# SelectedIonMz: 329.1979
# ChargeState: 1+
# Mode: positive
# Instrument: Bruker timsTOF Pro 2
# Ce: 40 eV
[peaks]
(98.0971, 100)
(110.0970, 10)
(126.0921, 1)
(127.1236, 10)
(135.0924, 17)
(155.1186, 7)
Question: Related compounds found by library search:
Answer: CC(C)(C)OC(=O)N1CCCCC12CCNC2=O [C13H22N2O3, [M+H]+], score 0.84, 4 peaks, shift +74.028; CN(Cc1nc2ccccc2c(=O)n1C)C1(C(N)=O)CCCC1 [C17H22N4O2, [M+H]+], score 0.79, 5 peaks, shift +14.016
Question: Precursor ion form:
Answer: [M+H]+
Question: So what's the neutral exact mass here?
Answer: 328.1899
Question: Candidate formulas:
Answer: C18H24N4O2 (+2.1 ppm), C15H28ClF3N2 (+4.0 ppm), C11H29N4O5P (+9.3 ppm), C15H25F5N2 (-9.6 ppm); 29 CHNOPSFCl formulas within 10 ppm
Question: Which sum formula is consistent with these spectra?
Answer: C18H24N4O2
Question: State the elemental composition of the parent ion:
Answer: C18H25N4O2+
Question: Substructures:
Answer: amide, tertiary amine, benzene ring, piperidine
Question: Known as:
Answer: 2-methyl-1-({5-[(2-methylphenyl)methyl]-1,3,4-oxadiazol-2-yl}methyl)piperidine-2-carboxamide
Question: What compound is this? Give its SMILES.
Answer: n1nc(CN2CCCCC2(C)C(N)=O)oc1Cc1ccccc1C
